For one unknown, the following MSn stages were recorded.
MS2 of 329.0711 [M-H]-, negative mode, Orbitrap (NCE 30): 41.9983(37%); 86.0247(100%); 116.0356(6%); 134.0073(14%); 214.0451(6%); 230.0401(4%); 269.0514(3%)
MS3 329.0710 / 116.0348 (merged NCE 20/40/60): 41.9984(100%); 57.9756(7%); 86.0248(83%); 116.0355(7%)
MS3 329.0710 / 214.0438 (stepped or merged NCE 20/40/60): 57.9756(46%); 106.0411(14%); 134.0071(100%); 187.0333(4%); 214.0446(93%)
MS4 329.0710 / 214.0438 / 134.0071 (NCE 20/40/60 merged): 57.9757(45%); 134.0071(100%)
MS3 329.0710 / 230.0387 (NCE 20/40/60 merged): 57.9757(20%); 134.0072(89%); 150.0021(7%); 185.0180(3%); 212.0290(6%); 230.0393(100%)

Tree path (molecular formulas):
C15H13N4O3S-, minus C11H7N3S gives C4H6NO3-
C15H13N4O3S-, minus C4H5NO3 gives C11H8N3S-, minus C4H4N2 gives C7H4NS-
Question: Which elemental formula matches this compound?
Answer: C15H14N4O3S
Question: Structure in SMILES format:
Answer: O=C(NC(CO)CO)c1nccnc1-c1nc2ccccc2s1
